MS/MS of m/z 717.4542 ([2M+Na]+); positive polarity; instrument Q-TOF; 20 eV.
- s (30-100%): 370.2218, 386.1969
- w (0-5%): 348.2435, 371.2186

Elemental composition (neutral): C18H29N5O2
Report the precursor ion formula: C36H58N10NaO4+
